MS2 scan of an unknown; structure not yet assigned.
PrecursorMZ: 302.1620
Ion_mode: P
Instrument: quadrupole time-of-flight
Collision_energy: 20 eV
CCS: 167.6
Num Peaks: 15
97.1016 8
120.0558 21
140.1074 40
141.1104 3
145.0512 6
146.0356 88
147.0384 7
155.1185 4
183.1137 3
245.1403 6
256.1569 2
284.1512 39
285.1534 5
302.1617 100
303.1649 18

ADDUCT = [M+H]+
FORMULA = C15H19N5O2
SMILES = CCC1(CC)CNC(=O)C1NC(=O)c1cnc2cccnn12
